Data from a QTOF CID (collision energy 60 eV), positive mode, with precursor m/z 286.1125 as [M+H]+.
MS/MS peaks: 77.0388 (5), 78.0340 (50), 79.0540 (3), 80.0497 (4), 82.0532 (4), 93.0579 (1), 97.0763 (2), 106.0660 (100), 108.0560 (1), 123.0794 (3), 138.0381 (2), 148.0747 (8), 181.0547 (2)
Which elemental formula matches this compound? C14H15N5S. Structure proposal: Cc1cc2nnc(SCCc3ccccn3)n2c(C)n1. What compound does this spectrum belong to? 2-[2-({5,7-dimethyl-[1,2,4]triazolo[4,3-c]pyrimidin-3-yl}sulfanyl)ethyl]pyridine.
